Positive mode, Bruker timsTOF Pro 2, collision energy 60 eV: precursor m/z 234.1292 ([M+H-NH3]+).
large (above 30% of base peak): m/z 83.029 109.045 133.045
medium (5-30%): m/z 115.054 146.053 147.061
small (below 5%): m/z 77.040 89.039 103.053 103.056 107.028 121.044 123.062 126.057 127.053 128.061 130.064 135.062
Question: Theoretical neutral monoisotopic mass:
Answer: 250.1481
Question: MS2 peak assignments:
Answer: 147.061 C10H8F+; 146.053 C10H7F+; 133.045 C9H6F+; 115.054 C9H7+; 109.045 C7H6F+
Question: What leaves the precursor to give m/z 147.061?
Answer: C4H9NO
Question: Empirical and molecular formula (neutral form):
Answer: C14H19FN2O
Question: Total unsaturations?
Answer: 6
Question: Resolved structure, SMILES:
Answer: NCCC(=O)N1CCCC1Cc1cccc(F)c1
